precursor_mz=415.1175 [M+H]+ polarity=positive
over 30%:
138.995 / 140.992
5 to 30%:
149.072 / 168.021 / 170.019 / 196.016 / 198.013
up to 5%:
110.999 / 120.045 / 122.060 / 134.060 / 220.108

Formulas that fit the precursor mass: C20H19ClN4O4 (+1.8 ppm), C18H24ClN2O5P (-2.2 ppm), C12H23ClF4N4O3S (-3.2 ppm), C13H16ClFN10O3 (+5.5 ppm); 234 CHNOPSFCl formulas within 10 ppm
What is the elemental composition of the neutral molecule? C20H19ClN4O4
What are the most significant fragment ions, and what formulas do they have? 196.016 C9H7ClNO2+; 168.021 C8H7ClNO+; 149.072 C8H9N2O+; 138.995 C7H4ClO+
Structure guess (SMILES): COc1ccccc1-c1noc(C(C)NC(=O)CNC(=O)c2ccccc2Cl)n1
MS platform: Bruker timsTOF Pro 2
Energy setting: 40 eV
Collision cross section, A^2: 187.8
